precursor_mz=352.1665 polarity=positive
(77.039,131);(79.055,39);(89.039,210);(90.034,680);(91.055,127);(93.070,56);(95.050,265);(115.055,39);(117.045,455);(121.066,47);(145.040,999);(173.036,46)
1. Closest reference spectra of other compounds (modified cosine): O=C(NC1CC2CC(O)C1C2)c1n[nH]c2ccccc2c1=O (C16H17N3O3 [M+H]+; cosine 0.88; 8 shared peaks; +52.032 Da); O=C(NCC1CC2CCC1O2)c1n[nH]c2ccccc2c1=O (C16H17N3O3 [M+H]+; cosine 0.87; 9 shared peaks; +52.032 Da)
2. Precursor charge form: [M+H]+
3. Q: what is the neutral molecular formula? C20H21N3O3
4. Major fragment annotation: 145.040 C8H5N2O+, 117.045 C7H5N2+, 90.034 C6H4N+
5. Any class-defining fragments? 77.039 = phenyl
6. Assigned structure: Cc1ccc(C2CCCCCN2C(=O)c2n[nH]c3ccccc3c2=O)o1
7. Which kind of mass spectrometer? Bruker timsTOF Pro 2
8. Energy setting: 60 eV
9. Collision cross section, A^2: 177.8
